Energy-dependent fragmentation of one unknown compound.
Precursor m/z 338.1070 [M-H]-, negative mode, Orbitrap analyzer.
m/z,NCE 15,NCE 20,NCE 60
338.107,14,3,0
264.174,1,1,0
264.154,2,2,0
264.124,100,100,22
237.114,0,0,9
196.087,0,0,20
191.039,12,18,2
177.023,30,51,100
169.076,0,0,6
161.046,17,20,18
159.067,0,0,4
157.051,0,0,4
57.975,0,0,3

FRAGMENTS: 191.039 C8H7N4S-, 177.023 C7H5N4S-
FORMULA: C17H17N5OS
SMILES: Cc1ccc(C)c(NC(=O)CSc2ncnc3nc(C)ncc23)c1
